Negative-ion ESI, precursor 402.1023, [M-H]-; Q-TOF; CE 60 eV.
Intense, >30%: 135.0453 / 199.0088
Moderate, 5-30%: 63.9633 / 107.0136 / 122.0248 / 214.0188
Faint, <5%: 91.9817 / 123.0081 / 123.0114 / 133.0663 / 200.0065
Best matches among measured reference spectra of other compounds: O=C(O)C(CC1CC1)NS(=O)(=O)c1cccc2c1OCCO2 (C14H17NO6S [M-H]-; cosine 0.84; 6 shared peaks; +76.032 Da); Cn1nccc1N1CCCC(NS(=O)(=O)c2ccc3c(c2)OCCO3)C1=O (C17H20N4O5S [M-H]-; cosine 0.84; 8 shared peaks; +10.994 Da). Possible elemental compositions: C20H21NO6S (+1.5 ppm), C13H23F6NO2S2 (+5.3 ppm), C20H18FNO7 (+7.1 ppm); 162 CHNOPSFCl formulas within 10 ppm. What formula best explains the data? C20H21NO6S. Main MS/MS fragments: 214.0188 C8H8NO4S-, 135.0453 C8H7O2-, 107.0136 C6H3O2-, 63.9633 O2S-. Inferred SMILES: C1CN(S(=O)(=O)c2ccc3c(c2)OCCO3)CCC1(C(=O)O)c1ccccc1.
